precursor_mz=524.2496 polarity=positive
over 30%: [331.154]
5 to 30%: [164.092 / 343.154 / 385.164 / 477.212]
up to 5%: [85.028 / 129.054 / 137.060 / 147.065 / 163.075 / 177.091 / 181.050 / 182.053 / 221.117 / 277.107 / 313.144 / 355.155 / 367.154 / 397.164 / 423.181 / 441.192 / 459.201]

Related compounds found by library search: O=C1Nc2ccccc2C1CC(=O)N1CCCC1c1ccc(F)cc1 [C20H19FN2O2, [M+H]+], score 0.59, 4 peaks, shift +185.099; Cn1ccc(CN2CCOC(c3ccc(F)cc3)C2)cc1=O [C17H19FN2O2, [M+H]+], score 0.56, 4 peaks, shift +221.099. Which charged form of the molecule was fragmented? [M+NH4]+. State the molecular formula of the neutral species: C26H34O10. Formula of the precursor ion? C26H38NO10+. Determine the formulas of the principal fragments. 477.212 C25H33O9+, 385.164 C22H25O6+, 343.154 C20H23O5+, 331.154 C19H23O5+, 221.117 C13H17O3+. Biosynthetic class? Shikimates and Phenylpropanoids > Lignans > Neolignans. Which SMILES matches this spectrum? COc1cc(C2Oc3c(OC)cc(CCCO)cc3C2CO)ccc1OC1OC(C)C(O)C(O)C1O. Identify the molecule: Icariside E4. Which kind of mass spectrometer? Orbitrap ID-X. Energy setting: NCE 15%.
